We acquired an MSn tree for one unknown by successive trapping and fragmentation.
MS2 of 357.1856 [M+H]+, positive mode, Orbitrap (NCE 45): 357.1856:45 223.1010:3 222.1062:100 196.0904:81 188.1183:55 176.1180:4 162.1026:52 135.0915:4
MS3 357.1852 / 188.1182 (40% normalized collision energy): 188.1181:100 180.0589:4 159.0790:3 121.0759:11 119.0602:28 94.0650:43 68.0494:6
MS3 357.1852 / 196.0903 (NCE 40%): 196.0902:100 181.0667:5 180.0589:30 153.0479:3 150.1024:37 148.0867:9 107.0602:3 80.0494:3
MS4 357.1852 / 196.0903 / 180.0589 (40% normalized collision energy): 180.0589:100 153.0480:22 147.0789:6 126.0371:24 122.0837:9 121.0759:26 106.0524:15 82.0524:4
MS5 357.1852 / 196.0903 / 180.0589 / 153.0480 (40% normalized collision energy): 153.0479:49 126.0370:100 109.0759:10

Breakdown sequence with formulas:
C18H25N6S+, minus C7H11N3S gives C11H14N3+
C18H25N6S+, minus C9H11N3 gives C9H14N3S+, minus CH4 gives C8H10N3S+, minus CHN gives C7H9N2S+
{"formula": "C18H24N6S", "smiles": "CSc1nc(C)c(C)c(N2CCN(c3ccnc(C4CC4)n3)CC2)n1"}
